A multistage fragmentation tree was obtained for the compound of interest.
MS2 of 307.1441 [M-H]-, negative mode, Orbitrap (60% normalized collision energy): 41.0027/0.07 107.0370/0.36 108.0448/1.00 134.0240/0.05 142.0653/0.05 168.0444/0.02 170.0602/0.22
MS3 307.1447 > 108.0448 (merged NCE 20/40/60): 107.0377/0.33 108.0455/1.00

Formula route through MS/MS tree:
C19H19N2O2- -(C13H13NO)-> C6H6NO-
1. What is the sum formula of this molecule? C19H20N2O2
2. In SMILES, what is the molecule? CCOc1ccccc1NC(=O)CCc1cccc2[nH]ccc12
3. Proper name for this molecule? N-(2-ETHOXYPHENYL)-3-(1H-INDOL-4-YL)PROPANAMIDE
